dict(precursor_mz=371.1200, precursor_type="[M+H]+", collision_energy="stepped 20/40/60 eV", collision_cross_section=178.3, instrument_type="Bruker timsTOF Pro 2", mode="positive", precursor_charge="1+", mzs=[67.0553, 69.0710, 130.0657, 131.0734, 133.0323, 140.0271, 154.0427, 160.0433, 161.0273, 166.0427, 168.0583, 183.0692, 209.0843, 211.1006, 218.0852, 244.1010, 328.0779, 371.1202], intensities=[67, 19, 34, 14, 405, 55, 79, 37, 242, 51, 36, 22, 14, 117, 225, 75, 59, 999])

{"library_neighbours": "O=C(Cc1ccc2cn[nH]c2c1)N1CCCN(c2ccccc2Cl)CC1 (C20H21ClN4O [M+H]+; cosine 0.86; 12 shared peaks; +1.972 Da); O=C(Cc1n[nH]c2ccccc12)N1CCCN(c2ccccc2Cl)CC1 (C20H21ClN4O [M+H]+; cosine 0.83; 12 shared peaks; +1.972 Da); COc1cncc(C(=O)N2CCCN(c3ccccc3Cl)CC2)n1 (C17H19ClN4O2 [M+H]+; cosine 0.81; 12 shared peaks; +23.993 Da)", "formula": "C17H23ClN2O3S", "smiles": "O=C(C1CCS(=O)(=O)CC1)N1CCCN(c2ccccc2Cl)CC1"}
